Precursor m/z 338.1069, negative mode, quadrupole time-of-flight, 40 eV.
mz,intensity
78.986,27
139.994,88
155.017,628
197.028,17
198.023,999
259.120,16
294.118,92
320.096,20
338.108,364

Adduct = [M-H]-
Neutral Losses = CO2 (carbon dioxide) to 294.118
Formula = C16H21NO5S
Groups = carboxylic acid; amide; benzene ring
Smiles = CC1(NC(=O)c2ccc(S(C)(=O)=O)cc2)CCCCC1C(=O)O
